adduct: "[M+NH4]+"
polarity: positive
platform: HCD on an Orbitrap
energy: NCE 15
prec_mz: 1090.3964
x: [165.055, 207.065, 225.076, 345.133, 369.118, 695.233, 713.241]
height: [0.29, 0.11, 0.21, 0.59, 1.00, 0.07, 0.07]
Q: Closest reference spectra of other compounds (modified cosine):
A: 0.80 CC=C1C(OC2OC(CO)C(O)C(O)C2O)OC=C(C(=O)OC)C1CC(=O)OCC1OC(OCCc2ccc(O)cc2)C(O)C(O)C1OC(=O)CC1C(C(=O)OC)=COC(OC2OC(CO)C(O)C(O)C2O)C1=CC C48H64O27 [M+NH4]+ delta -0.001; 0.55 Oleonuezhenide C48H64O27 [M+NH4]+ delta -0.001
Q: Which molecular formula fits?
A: C48H64O27
Q: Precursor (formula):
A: C48H68NO27+
Q: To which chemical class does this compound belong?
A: Lipids and lipid-like molecules / Saccharolipids
Q: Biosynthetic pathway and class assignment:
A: Terpenoids > Monoterpenoids > Secoiridoid monoterpenoids
Q: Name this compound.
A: GI-3
Q: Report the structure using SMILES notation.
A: CC=C1C(OC2OC(CO)C(O)C(O)C2O)OC=C(C(=O)OC)C1CC(=O)OCC1OC(OCCc2ccc(OC(=O)CC3C(C(=O)OC)=COC(OC4OC(CO)C(O)C(O)C4O)C3=CC)cc2)C(O)C(O)C1O
Q: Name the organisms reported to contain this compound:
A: Ligustrum lucidum, Fraxinus excelsior, among others
